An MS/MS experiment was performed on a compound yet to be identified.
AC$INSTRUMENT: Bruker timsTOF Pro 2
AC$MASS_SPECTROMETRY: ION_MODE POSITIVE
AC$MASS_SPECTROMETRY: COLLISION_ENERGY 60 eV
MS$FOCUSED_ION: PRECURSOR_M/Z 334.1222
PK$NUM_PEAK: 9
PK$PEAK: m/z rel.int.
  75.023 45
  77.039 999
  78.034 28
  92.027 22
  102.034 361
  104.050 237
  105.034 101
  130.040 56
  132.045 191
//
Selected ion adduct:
[M+H]+
neutral_monoisotopic_mass:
333.1147
What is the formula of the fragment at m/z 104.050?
C7H6N+
Neutral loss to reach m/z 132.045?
C8H14N2O2S
Chemical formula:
C16H19N3O3S
What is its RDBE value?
9
Propose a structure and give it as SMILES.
N#CCCN(CC1CCC1)S(=O)(=O)Cc1noc2ccccc12
